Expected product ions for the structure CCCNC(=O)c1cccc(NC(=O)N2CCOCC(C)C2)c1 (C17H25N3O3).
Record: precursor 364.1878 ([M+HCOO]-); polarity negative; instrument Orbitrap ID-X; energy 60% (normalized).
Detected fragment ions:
ProductMz;Abundance;Annotation
41.9984;396;CNO-
44.9980;649;
57.0344;177;C3H5O-
84.0818;170;C5H10N-
92.0506;1000;C6H6N-
118.0300;282;C7H4NO-
177.1037;82;C10H13N2O-
203.0830;230;C11H11N2O2-
